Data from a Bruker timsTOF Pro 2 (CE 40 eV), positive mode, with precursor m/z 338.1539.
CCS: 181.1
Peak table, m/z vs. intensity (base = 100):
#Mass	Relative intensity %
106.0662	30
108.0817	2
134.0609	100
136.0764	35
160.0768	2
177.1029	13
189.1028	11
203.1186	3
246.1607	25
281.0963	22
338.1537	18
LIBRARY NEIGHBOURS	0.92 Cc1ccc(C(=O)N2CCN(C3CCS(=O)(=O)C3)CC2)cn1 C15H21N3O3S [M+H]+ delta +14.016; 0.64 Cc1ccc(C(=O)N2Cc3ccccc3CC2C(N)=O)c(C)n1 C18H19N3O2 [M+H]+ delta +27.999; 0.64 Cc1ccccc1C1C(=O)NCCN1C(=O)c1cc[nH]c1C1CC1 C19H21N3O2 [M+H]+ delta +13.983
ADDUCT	[M+H]+
CANDIDATE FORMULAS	C16H23N3O3S (+1.8 ppm), C15H28ClNO3S (-3.6 ppm), C10H24N7O2PS (+4.9 ppm), C13H19N7O4 (-9.6 ppm); 47 CHNOPSFCl formulas within 10 ppm
FORMULA	C16H23N3O3S
SMILES	Cc1ccc(C(=O)N2CCN(C3CCS(=O)(=O)C3)CC2)c(C)n1
